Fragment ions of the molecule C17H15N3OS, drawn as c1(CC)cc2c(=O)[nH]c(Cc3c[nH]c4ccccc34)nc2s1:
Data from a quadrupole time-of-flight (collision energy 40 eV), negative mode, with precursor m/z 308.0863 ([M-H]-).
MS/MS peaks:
mz,intensity
102.035,8
136.994,30
143.024,8
152.017,46
155.062,78
177.013,42
179.028,41
192.035,8
293.063,100
306.069,11
308.086,50
